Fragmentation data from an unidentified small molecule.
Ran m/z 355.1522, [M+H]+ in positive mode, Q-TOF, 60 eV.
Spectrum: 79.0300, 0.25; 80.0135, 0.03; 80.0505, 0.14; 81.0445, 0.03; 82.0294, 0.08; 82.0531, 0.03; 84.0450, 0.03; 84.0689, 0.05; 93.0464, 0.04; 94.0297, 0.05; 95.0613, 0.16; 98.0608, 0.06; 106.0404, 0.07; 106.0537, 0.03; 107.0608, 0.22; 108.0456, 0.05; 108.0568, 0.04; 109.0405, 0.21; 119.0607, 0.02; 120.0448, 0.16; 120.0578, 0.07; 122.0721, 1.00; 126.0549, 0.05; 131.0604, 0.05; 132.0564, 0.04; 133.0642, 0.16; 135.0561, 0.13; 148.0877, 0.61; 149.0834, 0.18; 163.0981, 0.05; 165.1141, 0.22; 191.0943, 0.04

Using [M+H]+, the arithmetic 355.1522 - 1.0073 gives 354.1449 Da for M.
Exam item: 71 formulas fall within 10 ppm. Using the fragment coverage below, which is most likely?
C14H19FN6O4 -0.7 ppm, 100%
C15H23N4O4P -2.2 ppm, 100%
C17H18N6O3 +2.5 ppm, 100%
C16H23ClN4O3 -2.7 ppm, 100%
Tie-break: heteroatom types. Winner C17H18N6O3 (+2.5 ppm, RDBE 12); runner-up C14H19FN6O4 needs more element kinds.
What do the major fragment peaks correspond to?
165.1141 C8H13N4+, loss of C9H6N2O3
149.0834 C7H9N4+, loss of C10H10N2O3
148.0877 C8H10N3+, loss of C9H9N3O3
122.0721 C6H8N3+, loss of C11H11N3O3
109.0405 C5H5N2O+, loss of C12H14N4O2
107.0608 C6H7N2+, loss of C11H12N4O3
79.0300 C4H3N2+, loss of C13H16N4O3
Best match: C(Cc1nc(-c2ccoc2)no1)C(=O)N1CCN(c2cnccn2)CC1 [C17H18N6O3]
